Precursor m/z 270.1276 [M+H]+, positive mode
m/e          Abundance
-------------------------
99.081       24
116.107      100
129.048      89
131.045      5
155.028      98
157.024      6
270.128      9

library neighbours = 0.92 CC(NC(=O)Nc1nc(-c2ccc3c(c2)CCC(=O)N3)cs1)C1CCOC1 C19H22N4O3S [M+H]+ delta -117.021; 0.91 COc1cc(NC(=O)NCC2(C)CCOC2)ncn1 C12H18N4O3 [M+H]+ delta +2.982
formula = C12H19N3O2S
precursor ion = C12H20N3O2S+
smiles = CCc1csc(NC(=O)NC(C)C2CCCO2)n1
instrument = Bruker timsTOF Pro 2
collision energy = 20 eV
ccs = 158.5
